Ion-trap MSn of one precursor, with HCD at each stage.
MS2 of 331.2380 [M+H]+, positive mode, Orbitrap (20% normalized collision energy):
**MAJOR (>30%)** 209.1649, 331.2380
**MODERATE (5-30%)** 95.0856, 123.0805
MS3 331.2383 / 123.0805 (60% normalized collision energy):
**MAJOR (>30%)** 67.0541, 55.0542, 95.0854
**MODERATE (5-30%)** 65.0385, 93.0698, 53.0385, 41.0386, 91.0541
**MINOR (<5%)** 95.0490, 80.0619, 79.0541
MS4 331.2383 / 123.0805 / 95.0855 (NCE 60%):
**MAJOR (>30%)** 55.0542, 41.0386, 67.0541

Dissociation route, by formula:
C20H31N2O2+, minus C12H20N2O gives C8H11O+, minus CO gives C7H11+
Formula	C20H30N2O2
Smiles	O=C(C1CC2CCC1C2)N1CCN(C(=O)C2CC3CCC2C3)CC1
